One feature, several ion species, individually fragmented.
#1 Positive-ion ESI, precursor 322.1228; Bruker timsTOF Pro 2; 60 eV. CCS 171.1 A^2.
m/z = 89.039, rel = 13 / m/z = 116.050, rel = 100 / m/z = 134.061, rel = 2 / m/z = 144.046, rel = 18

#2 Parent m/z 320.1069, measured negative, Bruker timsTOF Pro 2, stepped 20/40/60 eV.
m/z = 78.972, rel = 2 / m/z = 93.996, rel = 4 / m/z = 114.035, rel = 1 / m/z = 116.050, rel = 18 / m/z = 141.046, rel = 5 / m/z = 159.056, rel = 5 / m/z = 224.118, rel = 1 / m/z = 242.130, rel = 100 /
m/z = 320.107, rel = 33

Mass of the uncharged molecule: 321.1155 from 322.1228 as [M+H]+; 321.1142 from 320.1069 as [M-H]-.
Which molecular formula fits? C15H19N3O3S. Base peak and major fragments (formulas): from the [M+H]+ precursor, 144.046 C9H6NO+, 116.050 C8H6N+. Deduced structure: CS(=O)(=O)N1CCCC1CNC(=O)c1cccc2cc[nH]c12.
